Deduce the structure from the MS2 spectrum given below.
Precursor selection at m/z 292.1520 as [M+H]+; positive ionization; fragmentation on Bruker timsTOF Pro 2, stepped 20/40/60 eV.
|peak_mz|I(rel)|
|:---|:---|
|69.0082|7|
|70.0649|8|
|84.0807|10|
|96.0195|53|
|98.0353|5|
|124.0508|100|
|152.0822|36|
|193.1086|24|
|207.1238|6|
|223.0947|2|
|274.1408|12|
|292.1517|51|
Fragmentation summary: 274.1408 C12H16N7O+; 193.1086 C9H13N4O+; 152.0822 C7H10N3O+; 124.0508 C5H6N3O+; 96.0195 C3H2N3O+; 84.0807 C5H10N+; 70.0649 C4H8N+; 69.0082 C2HN2O+
Annotate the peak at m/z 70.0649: C4H8N+
Elemental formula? C12H17N7O2
Identify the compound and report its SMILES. CCn1ncc(C(=O)N2CCCCC2c2nc(=O)[nH][nH]2)n1
